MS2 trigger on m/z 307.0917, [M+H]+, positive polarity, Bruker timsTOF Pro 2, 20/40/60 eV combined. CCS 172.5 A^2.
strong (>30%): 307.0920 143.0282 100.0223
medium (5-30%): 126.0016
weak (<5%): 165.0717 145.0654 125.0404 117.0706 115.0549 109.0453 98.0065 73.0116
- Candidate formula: C15H15FN2O2S
- What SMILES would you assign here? Cc1ncsc1C(=O)NC1CCCOc2c(F)cccc21
